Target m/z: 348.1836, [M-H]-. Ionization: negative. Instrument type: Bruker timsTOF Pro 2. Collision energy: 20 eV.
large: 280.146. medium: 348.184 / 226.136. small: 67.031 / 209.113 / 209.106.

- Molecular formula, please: C20H23N5O
- Putative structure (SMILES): O=C(CCn1ccnc1)N1CCCCC1c1nc(-c2ccccc2)c[nH]1
